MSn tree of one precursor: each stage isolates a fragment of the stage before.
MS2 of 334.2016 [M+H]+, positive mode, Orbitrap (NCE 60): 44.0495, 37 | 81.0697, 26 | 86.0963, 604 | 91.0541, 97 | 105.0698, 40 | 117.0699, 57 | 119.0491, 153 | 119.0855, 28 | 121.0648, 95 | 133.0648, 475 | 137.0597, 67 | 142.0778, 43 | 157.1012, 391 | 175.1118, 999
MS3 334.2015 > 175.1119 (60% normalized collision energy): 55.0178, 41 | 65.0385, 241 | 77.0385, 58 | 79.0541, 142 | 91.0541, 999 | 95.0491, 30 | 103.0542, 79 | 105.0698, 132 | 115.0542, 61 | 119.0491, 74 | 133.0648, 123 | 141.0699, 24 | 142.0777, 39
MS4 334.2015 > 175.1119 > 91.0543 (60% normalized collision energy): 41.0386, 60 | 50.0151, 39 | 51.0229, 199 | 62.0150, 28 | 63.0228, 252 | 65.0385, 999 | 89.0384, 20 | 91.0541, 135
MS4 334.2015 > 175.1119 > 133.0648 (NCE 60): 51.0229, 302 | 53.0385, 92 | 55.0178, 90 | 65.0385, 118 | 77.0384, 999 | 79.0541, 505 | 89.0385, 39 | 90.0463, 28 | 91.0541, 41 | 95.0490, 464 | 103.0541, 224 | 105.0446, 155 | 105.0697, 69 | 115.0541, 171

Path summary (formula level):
C19H28NO4+ -(C7H13NO3)-> C12H15O+ -(C5H8O)-> C7H7+
C19H28NO4+ -(C7H13NO3)-> C12H15O+ -(C3H6)-> C9H9O+
Deduce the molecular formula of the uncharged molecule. C19H27NO4. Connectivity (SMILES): c12ccc(CC(=O)NC(CC(C)C)C(=O)O)cc1CCC(C)(C)O2.
